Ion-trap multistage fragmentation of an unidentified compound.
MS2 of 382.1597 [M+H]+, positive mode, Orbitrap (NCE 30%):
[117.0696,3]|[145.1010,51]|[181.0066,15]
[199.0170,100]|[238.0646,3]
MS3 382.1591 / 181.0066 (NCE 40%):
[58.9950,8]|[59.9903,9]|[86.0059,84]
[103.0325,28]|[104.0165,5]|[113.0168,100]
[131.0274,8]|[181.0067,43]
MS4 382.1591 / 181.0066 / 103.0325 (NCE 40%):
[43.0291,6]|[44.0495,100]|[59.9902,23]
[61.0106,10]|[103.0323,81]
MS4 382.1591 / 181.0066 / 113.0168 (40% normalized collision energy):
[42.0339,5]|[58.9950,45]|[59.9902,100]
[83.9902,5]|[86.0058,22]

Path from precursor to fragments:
C21H24N3O2S+, minus C14H19N gives C7H5N2O2S+, minus C3O2 gives C4H5N2S+
Anyone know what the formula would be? C21H23N3O2S
2D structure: Cc1ccccc1C1CC(N(C(=O)c2cnc3n(c2=O)CCS3)C2CC2)C1
Which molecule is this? N-cyclopropyl-N-[3-(2-methylphenyl)cyclobutyl]-5-oxo-2H,3H,5H-[1,3]thiazolo[3,2-a]pyrimidine-6-carboxamide
